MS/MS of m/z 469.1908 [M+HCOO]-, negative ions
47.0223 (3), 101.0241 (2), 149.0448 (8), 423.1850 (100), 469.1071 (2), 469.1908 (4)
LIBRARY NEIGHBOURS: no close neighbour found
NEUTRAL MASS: 424.1945
FORMULA: C18H32O11
NEUTRAL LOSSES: CH2O2 (formic acid from the adduct) to 423.1850
GROUPS: alcohol, glycoside
SMILES: C1(O)C(OCC=C(C)C(C)(C)O)OC(COC2OCC(O)(CO)C2O)C(O)C1O
INSTRUMENT: Orbitrap ID-X
COLLISION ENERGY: NCE 15
